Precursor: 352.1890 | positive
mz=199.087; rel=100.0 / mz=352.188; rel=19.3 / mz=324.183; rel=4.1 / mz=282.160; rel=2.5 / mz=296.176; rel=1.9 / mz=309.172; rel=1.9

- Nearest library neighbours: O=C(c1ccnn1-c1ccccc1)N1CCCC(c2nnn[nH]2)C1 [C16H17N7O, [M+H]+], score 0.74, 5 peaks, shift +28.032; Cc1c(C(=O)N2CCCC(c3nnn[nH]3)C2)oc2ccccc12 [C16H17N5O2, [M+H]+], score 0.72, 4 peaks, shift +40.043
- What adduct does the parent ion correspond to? [M+H]+
- What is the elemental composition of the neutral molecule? C18H21N7O
- Please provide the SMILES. Cc1cc(C)n(-c2ccc(C(=O)N3CCCC(c4nnn[nH]4)C3)cc2)n1
- MS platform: Bruker timsTOF Pro 2
- Which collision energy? 20 eV
- CCS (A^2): 178.3
